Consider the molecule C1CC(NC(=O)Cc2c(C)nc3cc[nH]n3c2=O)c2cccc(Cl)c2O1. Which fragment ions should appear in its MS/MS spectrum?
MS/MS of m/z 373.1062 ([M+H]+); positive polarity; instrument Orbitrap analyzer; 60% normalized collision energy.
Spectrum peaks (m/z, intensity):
MZ, I
167.0254, 17
162.0657, 100
139.0305, 36
134.0597, 12
132.0565, 13
131.0487, 4
106.0647, 4
103.0538, 32
95.0487, 2
79.0538, 5
